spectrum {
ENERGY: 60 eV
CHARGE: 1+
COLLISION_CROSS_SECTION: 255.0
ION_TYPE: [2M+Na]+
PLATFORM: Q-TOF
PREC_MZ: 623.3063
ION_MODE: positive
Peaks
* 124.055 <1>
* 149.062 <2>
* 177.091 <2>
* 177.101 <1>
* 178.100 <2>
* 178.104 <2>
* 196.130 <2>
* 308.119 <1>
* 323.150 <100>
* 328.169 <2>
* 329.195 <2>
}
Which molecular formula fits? C16H20N4O2
Assigned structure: COCc1ccc(C(=O)N2CCCCC2c2nc[nH]n2)cc1
